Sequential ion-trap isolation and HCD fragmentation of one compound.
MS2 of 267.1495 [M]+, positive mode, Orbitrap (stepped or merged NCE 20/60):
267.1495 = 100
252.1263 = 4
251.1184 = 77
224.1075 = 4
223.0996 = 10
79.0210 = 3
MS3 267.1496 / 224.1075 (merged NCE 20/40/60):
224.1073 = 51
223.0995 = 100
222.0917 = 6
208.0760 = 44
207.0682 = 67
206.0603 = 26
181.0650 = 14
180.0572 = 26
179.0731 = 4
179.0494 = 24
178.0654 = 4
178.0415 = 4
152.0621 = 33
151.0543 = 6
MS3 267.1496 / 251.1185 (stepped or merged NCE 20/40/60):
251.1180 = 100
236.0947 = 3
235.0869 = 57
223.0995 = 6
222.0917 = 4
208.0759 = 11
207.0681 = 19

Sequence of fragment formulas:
C17H19N2O+, minus C2H5N gives C15H14NO+
C17H19N2O+, minus CH4 gives C16H15N2O+
Question: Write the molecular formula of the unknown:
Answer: C17H19N2O+
Question: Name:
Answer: 3,6-bis(dimethylamino)xanthylium
Question: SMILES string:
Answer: CN(C)c1ccc2cc3ccc(=[N+](C)C)cc-3oc2c1
